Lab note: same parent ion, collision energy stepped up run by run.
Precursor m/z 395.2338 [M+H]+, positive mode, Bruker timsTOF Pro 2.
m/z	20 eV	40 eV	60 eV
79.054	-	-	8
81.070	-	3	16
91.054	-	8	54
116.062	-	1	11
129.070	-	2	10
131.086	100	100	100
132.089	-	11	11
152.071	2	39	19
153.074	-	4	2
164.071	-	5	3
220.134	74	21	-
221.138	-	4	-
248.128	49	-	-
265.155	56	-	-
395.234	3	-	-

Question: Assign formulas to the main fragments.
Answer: 265.155 C14H21N2O3+; 248.128 C14H18NO3+; 220.134 C13H18NO2+; 152.071 C8H10NO2+; 131.086 C10H11+; 116.062 C9H8+; 91.054 C7H7+; 81.070 C6H9+
Question: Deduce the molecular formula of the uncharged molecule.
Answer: C24H30N2O3
Question: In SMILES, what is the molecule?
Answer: c1cccc2c1CCCC2NC(=O)C(CC(C)C)N1C(=O)C2CC=CCC2C1=O
